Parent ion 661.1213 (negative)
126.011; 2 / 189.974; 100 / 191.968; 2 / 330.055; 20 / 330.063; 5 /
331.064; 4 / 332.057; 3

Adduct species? [2M-H]-. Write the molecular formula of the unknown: C14H18ClNO4S. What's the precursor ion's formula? C28H35Cl2N2O8S2-. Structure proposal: O=C(O)C1CCC(CNS(=O)(=O)c2ccc(Cl)cc2)CC1. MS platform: Bruker timsTOF Pro 2. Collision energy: 60 eV. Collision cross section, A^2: 244.8.
